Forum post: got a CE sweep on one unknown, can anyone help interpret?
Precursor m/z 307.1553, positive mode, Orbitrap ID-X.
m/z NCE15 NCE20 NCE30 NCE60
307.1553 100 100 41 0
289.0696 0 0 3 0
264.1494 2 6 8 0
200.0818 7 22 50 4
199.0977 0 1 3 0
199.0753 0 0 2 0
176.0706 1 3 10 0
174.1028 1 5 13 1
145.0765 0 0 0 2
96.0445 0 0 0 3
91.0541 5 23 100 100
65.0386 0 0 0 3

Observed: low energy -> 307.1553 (C18H19N4O+) base peak; high energy -> 91.0541 (C7H7+) base peak.
What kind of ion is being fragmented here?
[M+H]+
Determine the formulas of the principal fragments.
200.0818 C11H10N3O+, 174.1028 C10H12N3+, 91.0541 C7H7+
Proposed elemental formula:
C18H18N4O
Compound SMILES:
n1ccccc1-n1ncc(C(=O)NCc2ccccc2)c1CC
